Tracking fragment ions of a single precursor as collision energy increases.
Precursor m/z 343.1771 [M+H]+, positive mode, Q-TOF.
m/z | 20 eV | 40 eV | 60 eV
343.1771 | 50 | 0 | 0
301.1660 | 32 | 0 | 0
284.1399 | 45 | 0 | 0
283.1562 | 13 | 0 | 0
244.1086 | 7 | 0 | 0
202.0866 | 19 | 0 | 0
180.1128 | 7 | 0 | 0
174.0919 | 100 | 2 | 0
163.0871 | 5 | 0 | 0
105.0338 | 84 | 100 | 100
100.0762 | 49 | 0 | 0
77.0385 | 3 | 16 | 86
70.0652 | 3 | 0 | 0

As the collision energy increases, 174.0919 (C11H12NO+) gives way to 105.0338 (C7H5O+) as the dominant ion.
{"fragments": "301.1660 C16H21N4O2+, 284.1399 C16H18N3O2+, 283.1562 C16H19N4O+, 174.0919 C11H12NO+, 105.0338 C7H5O+, 100.0762 C5H10NO+, 77.0385 C6H5+", "formula": "C18H22N4O3", "name": "N-{2-[5-(1-benzoylpyrrolidin-2-yl)-1,2,4-oxadiazol-3-yl]propan-2-yl}acetamide", "smiles": "CC(=O)NC(C)(C)c1noc(C2CCCN2C(=O)c2ccccc2)n1"}
